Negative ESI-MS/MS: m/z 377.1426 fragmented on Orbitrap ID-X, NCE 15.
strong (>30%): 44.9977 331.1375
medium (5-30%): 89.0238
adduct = [M+HCOO]-
candidate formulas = C10H26FN4O3PS (-1.0 ppm), C17H18F2N4O (-1.4 ppm), C11H26ClFN4O2S (-1.5 ppm), C16H22F2O5 (+2.6 ppm), C13H27Cl2FN2O2 (+3.1 ppm); 26 CHNOPSFCl formulas within 5 ppm
formula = C17H18F2N4O
fragments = 331.1375 C17H17F2N4O-
groups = amide, secondary amine, benzene ring, piperidine, pyrazole, aryl fluoride
smiles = O=C(C1NCc2[nH]ncc21)N1CCC(c2cccc(F)c2F)CC1
